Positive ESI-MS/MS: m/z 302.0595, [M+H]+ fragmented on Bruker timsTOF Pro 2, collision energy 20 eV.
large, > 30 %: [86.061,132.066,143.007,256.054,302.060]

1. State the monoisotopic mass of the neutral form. 301.0517
2. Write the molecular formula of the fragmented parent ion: C13H14ClFNO4+
3. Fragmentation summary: 256.054 C12H12ClFNO2+; 143.007 C7H5ClF+; 132.066 C5H10NO3+; 86.061 C4H8NO+
4. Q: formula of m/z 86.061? C4H8NO+
5. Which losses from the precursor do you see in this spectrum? CH2O2 (formic acid (or H2O + CO)) to 256.054
6. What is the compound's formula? C13H13ClFNO4
7. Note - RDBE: 7
8. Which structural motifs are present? carboxylic acid, amide, benzene ring, morpholine, aryl fluoride, aryl chloride
9. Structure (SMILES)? O=C(O)C1CN(C(=O)Cc2c(F)cccc2Cl)CCO1
